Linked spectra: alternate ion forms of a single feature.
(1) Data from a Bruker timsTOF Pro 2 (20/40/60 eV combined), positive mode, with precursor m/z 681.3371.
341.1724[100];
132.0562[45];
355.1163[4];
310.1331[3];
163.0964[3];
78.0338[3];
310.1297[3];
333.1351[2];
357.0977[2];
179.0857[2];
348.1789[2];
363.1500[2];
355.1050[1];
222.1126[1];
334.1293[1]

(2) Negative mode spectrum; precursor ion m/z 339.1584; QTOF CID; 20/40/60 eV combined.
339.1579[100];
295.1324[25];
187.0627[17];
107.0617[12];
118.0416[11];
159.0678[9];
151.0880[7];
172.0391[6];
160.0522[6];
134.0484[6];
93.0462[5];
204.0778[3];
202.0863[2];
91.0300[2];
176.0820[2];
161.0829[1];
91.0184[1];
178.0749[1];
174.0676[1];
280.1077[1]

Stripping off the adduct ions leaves 340.1649 from 681.3371 as [2M+H]+, 340.1657 from 339.1584 as [M-H]-.
FORMULA	C17H20N6O2
FRAGMENTS	from the [M-H]- precursor, 295.1324 C15H15N6O-, 187.0627 C9H7N4O-, 159.0678 C8H7N4-, 118.0416 C6H4N3-, 107.0617 C6H7N2-
SMILES	CC1Cc2c(C(=O)N(C)Cc3nnc4ccccn34)n[nH]c2C(C)O1
